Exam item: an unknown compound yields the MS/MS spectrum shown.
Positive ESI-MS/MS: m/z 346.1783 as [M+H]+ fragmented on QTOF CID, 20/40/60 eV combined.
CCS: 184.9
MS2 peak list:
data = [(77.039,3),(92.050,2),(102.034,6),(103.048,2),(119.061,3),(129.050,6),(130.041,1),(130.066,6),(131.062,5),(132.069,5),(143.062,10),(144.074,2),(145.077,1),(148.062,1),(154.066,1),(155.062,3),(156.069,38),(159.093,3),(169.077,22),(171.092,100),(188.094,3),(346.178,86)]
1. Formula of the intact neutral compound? C19H19N7
2. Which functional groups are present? aniline nitrogen; benzene ring; imidazole; pyrimidine
3. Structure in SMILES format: c1cccc2c1nc(CNc1ncnc3c1ncn3C1CC1)n2C1CC1
4. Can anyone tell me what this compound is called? 9-cyclopropyl-N-[(1-cyclopropyl-1H-1,3-benzodiazol-2-yl)methyl]-9H-purin-6-amine
